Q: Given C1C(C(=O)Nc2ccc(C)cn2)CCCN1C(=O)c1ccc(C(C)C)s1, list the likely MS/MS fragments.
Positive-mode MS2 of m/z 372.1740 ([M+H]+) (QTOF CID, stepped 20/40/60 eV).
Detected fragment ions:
Peak m/z	intensity	label
91.0543	11
97.0110	3
109.0763	3	C6H9N2+
110.0188	5	C6H6S+
125.0422	11	C7H9S+
135.0556	2	C7H7N2O+
138.0134	5
153.0374	100	C8H9OS+
155.0343	5
246.1242	4	C13H16N3O2+
264.1058	16	C14H18NO2S+
372.1752	46	C20H26N3O2S+
CCS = 193.1
